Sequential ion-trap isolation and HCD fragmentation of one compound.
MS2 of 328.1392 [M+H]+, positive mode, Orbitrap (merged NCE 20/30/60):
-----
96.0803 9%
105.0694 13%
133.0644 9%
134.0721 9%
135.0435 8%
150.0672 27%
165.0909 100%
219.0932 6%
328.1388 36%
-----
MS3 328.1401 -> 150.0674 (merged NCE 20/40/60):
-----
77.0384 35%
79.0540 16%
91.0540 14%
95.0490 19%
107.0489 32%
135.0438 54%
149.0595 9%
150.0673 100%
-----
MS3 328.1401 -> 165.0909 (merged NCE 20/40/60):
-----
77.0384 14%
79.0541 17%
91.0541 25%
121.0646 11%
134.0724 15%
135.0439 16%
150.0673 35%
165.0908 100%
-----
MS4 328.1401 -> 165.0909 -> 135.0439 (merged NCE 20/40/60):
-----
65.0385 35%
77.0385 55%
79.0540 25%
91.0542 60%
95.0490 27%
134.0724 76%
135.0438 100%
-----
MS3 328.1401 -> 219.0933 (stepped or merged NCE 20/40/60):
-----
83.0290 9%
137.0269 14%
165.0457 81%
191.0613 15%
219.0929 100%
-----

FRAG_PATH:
C16H18N5O3+ -(C7H8N5O)-> C9H10O2+
C16H18N5O3+ -(C6H5N5O)-> C10H13O2+ -(C2H6)-> C8H7O2+
{"formula": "C16H17N5O3", "smiles": "COc1ccc(CCNC(=O)c2nc3ncccn3n2)cc1OC"}
